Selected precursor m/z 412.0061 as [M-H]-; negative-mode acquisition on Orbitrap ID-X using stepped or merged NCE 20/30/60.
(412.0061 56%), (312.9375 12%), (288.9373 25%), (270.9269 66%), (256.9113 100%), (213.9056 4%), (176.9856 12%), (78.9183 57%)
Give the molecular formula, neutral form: C16H17BrClN3O3. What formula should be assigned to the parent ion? C16H16BrClN3O3-. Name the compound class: Organoheterocyclic compounds > Diazanaphthalenes > Benzodiazines. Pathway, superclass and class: Alkaloids; Anthranilic acid alkaloids; Quinazoline alkaloids. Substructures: ketone; alcohol; secondary amine; benzene ring; piperidine; pyrimidine; aryl chloride. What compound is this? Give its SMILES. O=C(CC1NCCCC1O)Cn1cnc2cc(Br)c(Cl)cc2c1=O. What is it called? Halofuginone.
